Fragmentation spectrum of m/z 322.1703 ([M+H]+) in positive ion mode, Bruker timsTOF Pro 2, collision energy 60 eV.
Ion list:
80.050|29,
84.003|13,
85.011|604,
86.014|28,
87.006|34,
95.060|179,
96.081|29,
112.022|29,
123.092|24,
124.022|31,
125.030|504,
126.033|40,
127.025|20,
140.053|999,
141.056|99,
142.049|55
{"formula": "C15H23N5OS", "smiles": "CCc1nc(C(C)NC(=O)NCCCc2cnn(C)c2)cs1"}
